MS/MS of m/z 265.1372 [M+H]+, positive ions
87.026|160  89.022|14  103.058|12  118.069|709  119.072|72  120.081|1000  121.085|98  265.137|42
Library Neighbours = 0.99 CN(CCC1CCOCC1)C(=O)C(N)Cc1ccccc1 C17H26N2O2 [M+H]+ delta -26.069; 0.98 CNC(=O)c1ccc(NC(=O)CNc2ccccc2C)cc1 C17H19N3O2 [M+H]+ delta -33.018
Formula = C14H20N2OS
Precursor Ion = C14H21N2OS+
Fragments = 120.081 C8H10N+, 118.069 C5H12NS+, 87.026 C4H7S+
Smiles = CN(C(=O)C(N)Cc1ccccc1)C1CCSC1
Instrument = Bruker timsTOF Pro 2
Collision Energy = 20 eV
Ccs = 165.8
